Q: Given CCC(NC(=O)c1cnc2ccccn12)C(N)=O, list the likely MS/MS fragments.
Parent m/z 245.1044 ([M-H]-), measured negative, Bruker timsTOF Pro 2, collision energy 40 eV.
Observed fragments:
**BIG PEAKS (> 30 %)** 117.0451
**MID-SIZE PEAKS (5–30 %)** 127.0491
Collision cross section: 156.1
